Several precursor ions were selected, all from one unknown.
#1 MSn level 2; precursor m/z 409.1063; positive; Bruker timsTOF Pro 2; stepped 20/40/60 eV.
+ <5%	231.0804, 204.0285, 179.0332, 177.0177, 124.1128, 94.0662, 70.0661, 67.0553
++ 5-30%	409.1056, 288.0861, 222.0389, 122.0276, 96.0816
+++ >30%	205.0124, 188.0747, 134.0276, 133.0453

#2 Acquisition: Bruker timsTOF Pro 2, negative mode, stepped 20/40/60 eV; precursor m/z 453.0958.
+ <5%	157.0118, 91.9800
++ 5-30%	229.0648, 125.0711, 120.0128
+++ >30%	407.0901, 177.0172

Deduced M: 408.0990 from 409.1063 as [M+H]+, 408.0976 from 453.0958 as [M+HCOO]-.
- Molecular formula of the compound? C19H21FN2O3S2
- Formula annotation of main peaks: from the [M+HCOO]- precursor, 407.0901 C19H20FN2O3S2-, 229.0648 C9H13N2O3S-, 125.0711 C6H9N2O-, 120.0128 C3H6NO2S-
- Identity: N-[1-cyclopropyl-2-(1,1-dioxo-1lambda6,2-thiazolidin-2-yl)ethyl]-5-(2-fluorophenyl)thiophene-2-carboxamide
- Which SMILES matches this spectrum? O=C(NC(CN1CCCS1(=O)=O)C1CC1)c1ccc(-c2ccccc2F)s1
